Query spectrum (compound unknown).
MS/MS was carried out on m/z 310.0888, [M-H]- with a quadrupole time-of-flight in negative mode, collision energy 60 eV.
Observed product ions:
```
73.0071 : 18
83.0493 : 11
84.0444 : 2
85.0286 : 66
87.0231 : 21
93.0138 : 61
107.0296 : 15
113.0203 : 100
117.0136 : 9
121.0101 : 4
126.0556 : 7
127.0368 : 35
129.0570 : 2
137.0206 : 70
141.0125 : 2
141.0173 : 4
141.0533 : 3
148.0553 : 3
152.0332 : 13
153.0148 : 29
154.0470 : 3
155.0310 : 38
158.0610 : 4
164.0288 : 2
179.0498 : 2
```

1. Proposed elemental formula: C15H15F2NO4
2. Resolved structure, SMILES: O=C(O)C1CC1C(=O)N1CCOC(c2ccc(F)c(F)c2)C1
3. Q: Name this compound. 2-[2-(3,4-difluorophenyl)morpholine-4-carbonyl]cyclopropane-1-carboxylic acid
